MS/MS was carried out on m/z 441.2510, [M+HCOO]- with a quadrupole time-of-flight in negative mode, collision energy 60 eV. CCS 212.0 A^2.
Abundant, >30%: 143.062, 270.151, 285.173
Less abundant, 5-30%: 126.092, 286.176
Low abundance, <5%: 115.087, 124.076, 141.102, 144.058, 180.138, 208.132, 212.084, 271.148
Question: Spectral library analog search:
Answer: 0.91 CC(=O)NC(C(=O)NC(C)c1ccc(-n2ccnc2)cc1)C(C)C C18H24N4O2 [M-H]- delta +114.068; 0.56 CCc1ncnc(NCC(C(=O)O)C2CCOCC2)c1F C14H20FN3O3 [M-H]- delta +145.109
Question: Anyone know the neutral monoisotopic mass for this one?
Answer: 396.2525
Question: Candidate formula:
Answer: C23H32N4O2
Question: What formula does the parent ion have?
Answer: C24H33N4O4-
Question: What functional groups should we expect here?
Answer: amide, benzene ring, imidazole
Question: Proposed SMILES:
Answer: c1cncn1-c1ccc(C(C)NC(=O)C(NC(=O)C2CCCCC2)C(C)C)cc1
